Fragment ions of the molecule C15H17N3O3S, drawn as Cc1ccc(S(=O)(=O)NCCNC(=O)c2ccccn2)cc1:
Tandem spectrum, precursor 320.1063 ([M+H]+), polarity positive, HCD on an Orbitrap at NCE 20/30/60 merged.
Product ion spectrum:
91.054 30 C7H7+
96.044 60
105.044 43 C6H5N2+
119.060 26 C7H7N2+
149.071 95 C8H9N2O+
198.058 25 C9H12NO2S+
302.096 100 C15H16N3O2S+
320.106 57 C15H18N3O3S+
